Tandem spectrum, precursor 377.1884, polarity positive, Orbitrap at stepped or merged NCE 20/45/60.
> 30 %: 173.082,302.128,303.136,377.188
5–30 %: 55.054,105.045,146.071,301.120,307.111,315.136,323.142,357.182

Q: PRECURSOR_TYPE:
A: [M+H]+
Q: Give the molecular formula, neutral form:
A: C21H21FN6
Q: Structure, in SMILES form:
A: Cc1c(F)c(Nc2ccc(-c3cn(C)cn3)cn2)cc2c1ncn2CC1CC1
